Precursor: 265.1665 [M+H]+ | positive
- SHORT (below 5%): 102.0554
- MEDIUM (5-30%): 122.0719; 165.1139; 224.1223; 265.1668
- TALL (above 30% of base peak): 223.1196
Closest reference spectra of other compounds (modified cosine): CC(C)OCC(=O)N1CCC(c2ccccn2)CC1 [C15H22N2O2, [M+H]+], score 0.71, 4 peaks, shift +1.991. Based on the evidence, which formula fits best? C13H20N4O2. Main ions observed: 223.1196 C10H15N4O2+, 165.1139 C8H13N4+, 122.0719 C6H8N3+. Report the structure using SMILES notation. CC(C)OCC(=O)N1CCN(c2ncccn2)CC1. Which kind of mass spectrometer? Bruker timsTOF Pro 2. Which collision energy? 20 eV. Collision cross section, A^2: 163.9.
